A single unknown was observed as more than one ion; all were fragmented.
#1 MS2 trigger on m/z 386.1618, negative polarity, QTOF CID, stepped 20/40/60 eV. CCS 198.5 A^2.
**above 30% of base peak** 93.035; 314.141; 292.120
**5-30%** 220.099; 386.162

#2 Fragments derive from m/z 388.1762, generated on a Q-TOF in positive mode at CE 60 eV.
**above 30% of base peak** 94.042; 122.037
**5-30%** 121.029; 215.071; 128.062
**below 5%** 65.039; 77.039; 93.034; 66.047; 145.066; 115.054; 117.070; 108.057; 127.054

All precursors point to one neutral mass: 387.1691 from 386.1618 as [M-H]-, 387.1689 from 388.1762 as [M+H]+.
Q: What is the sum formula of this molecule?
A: C21H25NO6
Q: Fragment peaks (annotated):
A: from the [M-H]- precursor, 314.141 C18H20NO4-, 292.120 C15H18NO5-, 220.099 C12H14NO3-, 93.035 C6H5O-
Q: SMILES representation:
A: Cc1oc(C(=O)N(CCC(=O)O)C2CCOCC2)cc1COc1ccccc1
